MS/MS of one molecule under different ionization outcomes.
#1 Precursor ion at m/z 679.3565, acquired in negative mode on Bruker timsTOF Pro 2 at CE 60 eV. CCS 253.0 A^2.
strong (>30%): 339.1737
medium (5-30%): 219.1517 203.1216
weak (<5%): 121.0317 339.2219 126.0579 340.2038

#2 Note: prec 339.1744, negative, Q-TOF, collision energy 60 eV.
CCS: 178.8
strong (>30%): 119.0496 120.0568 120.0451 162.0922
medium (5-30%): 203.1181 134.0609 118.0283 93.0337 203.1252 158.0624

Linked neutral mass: 340.1819 from 679.3565 as [2M-H]-; 340.1817 from 339.1744 as [M-H]-
formula: C17H28N2O3S
fragments: from the [2M-H]- precursor, 339.1737 C17H27N2O3S-; 219.1517 C13H19N2O-; 203.1216 C9H19N2OS-; 121.0317 C4H9O2S-
smiles: CC(C)CS(=O)(=O)N1CCC(NC(C)c2cccc(O)c2)CC1
